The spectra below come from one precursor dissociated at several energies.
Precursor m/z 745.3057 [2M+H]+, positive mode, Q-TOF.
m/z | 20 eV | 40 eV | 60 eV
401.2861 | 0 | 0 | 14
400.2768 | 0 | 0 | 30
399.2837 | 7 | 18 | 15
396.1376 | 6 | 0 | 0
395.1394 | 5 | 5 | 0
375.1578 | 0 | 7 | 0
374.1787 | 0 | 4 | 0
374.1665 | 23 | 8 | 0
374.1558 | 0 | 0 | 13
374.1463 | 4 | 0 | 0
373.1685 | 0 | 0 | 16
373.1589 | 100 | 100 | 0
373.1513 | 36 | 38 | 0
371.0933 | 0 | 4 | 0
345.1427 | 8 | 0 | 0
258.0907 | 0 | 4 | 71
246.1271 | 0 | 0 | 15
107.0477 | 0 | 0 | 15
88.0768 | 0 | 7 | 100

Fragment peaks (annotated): 107.0477 C7H7O+; 88.0768 C4H10NO+. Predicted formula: C20H21FN2O4. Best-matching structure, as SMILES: N(C(=O)COc1ccc(F)cc1)c1ccc(CC(=O)N2CCOCC2)cc1. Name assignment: 2-(4-fluorophenoxy)-N-{4-[2-(morpholin-4-yl)-2-oxoethyl]phenyl}acetamide.
